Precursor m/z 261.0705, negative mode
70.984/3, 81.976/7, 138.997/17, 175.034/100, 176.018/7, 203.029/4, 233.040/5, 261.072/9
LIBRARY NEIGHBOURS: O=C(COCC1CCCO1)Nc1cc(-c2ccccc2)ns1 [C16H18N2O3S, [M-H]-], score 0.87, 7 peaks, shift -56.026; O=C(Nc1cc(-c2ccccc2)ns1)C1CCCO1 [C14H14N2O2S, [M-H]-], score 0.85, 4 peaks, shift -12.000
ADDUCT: [M-H]-
FORMULA: C13H14N2O2S
PRECURSOR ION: C13H13N2O2S-
FRAGMENTS: 233.040 C11H9N2O2S-; 203.029 C10H7N2OS-; 175.034 C9H7N2S-; 138.997 C5H3N2OS-; 81.976 C3NS-
GROUPS: amide; benzene ring
SMILES: CCOCC(=O)Nc1cc(-c2ccccc2)ns1
INSTRUMENT: Bruker timsTOF Pro 2
COLLISION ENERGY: 40 eV
CCS: 163.0
